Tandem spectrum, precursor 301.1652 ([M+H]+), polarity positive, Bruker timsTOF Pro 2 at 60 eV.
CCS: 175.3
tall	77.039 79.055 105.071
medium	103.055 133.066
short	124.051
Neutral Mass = 300.1586
Candidate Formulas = C16H20N4O2 (-2.3 ppm), C9H25FN6S2 (+4.4 ppm), C9H25N4O5P (+5.6 ppm), C14H25N2O3P (-7.8 ppm), C15H25ClN2O2 (-8.4 ppm); 26 CHNOPSFCl formulas within 10 ppm
Formula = C16H20N4O2
Fragments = 133.066 C9H9O+, 105.071 C8H9+, 103.055 C8H7+, 77.039 C6H5+
Diagnostic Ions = 77.039 = phenyl
Groups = amide, benzene ring, piperidine
Smiles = Cc1cccc(C(=O)N2CCC(c3nc(=O)[nH][nH]3)CC2)c1C
Name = 5-[1-(2,3-dimethylbenzoyl)piperidin-4-yl]-2,3-dihydro-1H-1,2,4-triazol-3-one
